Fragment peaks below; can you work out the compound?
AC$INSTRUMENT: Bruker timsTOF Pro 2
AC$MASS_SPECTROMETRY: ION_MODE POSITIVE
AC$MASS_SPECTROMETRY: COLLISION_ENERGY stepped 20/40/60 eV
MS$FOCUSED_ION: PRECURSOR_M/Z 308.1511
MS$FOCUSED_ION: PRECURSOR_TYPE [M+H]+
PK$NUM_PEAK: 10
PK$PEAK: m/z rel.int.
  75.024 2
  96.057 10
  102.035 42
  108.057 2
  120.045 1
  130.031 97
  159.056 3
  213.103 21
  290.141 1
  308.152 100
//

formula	C17H17N5O
smiles	N#Cc1cccc(C(=O)N2CCC(Nc3cccnn3)CC2)c1
name	3-{4-[(pyridazin-3-yl)amino]piperidine-1-carbonyl}benzonitrile
